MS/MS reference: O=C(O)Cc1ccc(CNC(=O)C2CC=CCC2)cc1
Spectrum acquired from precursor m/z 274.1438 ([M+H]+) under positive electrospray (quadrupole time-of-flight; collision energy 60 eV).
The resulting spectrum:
mz = np.array([77.0392, 79.0548, 81.0704, 103.0548, 104.0623, 105.0699, 107.0496, 131.0494])
intensity = np.array([741, 333, 31, 350, 249, 242, 999, 121])
